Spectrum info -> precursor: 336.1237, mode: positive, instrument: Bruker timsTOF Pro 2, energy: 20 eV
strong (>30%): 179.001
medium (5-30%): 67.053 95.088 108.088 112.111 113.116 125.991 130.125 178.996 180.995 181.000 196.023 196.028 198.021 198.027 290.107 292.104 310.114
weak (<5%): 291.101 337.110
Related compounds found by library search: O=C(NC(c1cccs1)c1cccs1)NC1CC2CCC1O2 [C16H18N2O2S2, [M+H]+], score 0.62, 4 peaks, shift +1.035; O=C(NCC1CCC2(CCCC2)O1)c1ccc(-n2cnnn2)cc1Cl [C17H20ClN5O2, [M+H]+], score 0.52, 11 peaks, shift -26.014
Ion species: [M+H]+
Neutral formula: C15H18ClN5O2
Which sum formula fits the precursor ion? C15H19ClN5O2+
Structure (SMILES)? CC1(C)CCC(CNC(=O)c2ccc(-n3cnnn3)cc2Cl)O1
